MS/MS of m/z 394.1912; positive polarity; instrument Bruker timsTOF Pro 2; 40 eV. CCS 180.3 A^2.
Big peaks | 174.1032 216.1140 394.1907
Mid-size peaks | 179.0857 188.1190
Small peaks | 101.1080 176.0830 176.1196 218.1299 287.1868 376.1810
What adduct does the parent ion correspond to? [M+H]+
Which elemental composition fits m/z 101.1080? C5H13N2+
Which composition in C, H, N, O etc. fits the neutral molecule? C18H27N5O3S
What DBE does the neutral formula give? 8
Substructures: amide; sulfonamide; pyrazole; pyrimidine
Give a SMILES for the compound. Cc1cc2nc(C)c(CCC(=O)N3CCCN(S(C)(=O)=O)CC3)c(C)n2n1
